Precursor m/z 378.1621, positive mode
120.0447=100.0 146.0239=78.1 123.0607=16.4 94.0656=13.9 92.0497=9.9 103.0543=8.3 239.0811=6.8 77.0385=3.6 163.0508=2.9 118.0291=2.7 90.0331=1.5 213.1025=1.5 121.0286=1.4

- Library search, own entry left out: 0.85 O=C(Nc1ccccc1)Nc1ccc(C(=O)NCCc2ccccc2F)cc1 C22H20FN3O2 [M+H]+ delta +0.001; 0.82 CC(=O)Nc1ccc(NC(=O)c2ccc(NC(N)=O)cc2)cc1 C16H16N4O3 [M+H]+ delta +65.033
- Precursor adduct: [M+H]+
- What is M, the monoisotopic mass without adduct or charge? 377.1540
- Formula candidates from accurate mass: C17H23F4N3S (-0.2 ppm), C22H20FN3O2 (+2.3 ppm), C14H19N9O4 (-3.1 ppm); 95 CHNOPSFCl formulas within 10 ppm
- Empirical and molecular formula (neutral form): C22H20FN3O2
- Which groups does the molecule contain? amide; urea; benzene ring; aryl fluoride
- Deduced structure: O=C(Nc1ccccc1)Nc1ccc(C(=O)NCCc2cccc(F)c2)cc1
- Instrument: Bruker timsTOF Pro 2
- Collision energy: 40 eV
- Collision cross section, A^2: 199.3
